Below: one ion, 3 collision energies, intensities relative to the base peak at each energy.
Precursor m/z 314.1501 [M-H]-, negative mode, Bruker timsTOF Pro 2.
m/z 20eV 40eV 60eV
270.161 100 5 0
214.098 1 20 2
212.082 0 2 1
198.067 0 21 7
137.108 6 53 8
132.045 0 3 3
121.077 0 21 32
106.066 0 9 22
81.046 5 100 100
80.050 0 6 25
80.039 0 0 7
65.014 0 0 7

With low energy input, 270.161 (C16H20N3O-) is the prominent product ion; with high energy input, 81.046 (C4H5N2-) is.
Annotate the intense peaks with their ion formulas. 270.161 C16H20N3O-, 214.098 C12H12N3O-, 198.067 C11H8N3O-, 137.108 C8H13N2-, 121.077 C7H9N2-, 106.066 C7H8N-, 81.046 C4H5N2-. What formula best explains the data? C17H21N3O3. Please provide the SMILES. O=C(O)Cc1ccccc1NC(=O)c1cnn(C(C)(C)C)c1C.
